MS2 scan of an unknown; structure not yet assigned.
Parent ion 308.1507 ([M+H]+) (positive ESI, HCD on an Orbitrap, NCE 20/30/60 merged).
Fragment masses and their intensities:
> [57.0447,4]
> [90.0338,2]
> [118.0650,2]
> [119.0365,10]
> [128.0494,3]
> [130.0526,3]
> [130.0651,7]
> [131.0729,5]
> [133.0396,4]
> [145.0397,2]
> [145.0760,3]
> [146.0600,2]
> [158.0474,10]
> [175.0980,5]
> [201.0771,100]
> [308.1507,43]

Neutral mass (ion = [M+H]+): 308.1507 - 1.0073 = 307.1434 Da.
11 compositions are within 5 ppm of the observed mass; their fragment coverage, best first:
C17H17N5O +0.4 ppm, 100%
C14H18FN5O2 -3.4 ppm, 100%
C9H19ClFN9 -0.6 ppm, 77%
C9H18F5N5O +0.9 ppm, 65%
Result: C17H17N5O (+0.4 ppm, RDBE 12). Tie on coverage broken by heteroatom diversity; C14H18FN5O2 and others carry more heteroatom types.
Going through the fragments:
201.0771 C10H9N4O+, loss of C7H9N
175.0980 C9H11N4+, loss of C8H7NO
133.0396 C7H5N2O+, loss of C10H13N3
130.0526 C8H6N2+, loss of C9H12N3O
119.0365 C7H5NO+, loss of C10H13N4
Putative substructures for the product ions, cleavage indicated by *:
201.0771 *C(=O)Nc1ccc(-n2cc(C)nn2)cc1
175.0980 *Nc1ccc(-n2cc(C)nn2)cc1
Top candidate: DDX3-IN-1, C17H17N5O, SMILES Cc1cn(-c2ccc(NC(=O)Nc3ccccc3C)cc2)nn1
